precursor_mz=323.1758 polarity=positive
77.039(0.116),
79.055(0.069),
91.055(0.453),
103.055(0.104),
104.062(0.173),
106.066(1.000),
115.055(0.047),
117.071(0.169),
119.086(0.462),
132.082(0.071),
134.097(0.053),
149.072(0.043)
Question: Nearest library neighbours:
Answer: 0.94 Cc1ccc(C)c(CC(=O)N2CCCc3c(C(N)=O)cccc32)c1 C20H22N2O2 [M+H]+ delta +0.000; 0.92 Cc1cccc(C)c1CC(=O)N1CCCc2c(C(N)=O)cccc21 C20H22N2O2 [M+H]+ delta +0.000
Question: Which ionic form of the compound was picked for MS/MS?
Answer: [M+H]+
Question: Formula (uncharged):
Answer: C20H22N2O2
Question: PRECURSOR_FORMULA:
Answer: C20H23N2O2+
Question: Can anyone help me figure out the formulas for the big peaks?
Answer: 119.086 C9H11+; 106.066 C7H8N+; 91.055 C7H7+
Question: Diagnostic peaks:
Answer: 91.055 = benzyl/tropylium, 77.039 = phenyl
Question: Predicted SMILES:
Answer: CCc1ccc(CC(=O)N2CCCc3c(C(N)=O)cccc32)cc1
Question: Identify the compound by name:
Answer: 1-[2-(4-ethylphenyl)acetyl]-1,2,3,4-tetrahydroquinoline-5-carboxamide
Question: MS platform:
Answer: Bruker timsTOF Pro 2
Question: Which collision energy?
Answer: 60 eV
Question: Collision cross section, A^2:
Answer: 182.8
